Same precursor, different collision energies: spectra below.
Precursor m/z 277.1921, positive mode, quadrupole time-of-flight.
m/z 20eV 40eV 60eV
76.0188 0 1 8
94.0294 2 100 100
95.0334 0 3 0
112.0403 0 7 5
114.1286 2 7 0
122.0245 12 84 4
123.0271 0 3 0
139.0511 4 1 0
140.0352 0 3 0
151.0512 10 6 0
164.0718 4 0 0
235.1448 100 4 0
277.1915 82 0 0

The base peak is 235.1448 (C13H19N2O2+) when the collision energy is low and 94.0294 (C5H4NO+) when it is high.
Ion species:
[M+H]+
MS2 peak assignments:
235.1448 C13H19N2O2+, 151.0512 C7H7N2O2+, 122.0245 C6H4NO2+, 94.0294 C5H4NO+
Molecular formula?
C16H24N2O2
Structure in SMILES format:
C1N(C(=O)c2ccc(OC(C)C)cn2)CC1(CC)CC
Proposed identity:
2-(3,3-diethylazetidine-1-carbonyl)-5-(propan-2-yloxy)pyridine
